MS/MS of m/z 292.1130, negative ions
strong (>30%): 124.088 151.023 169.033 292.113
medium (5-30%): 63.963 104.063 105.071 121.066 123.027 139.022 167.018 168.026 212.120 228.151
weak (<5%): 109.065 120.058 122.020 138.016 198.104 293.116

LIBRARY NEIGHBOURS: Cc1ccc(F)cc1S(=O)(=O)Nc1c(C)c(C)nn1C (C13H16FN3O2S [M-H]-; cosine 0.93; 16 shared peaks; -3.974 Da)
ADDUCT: [M-H]-
CANDIDATE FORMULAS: C14H16F5N (0.0 ppm), C14H19N3O2S (+1.6 ppm), C19H16FNO (-4.5 ppm), C16H20ClNO2 (+6.9 ppm), C11H23N3O2S2 (-9.9 ppm); 29 CHNOPSFCl formulas within 10 ppm
FORMULA: C14H19N3O2S
PRECURSOR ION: C14H18N3O2S-
FRAGMENTS: 169.033 C8H9O2S-, 151.023 C8H7OS-, 124.088 C6H10N3-
SMILES: Cc1ccc(C)c(S(=O)(=O)Nc2c(C)c(C)nn2C)c1
NAME: 2,5-dimethyl-N-(1,3,4-trimethyl-1H-pyrazol-5-yl)benzene-1-sulfonamide
INSTRUMENT: Bruker timsTOF Pro 2
COLLISION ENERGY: 40 eV
CCS: 165.6
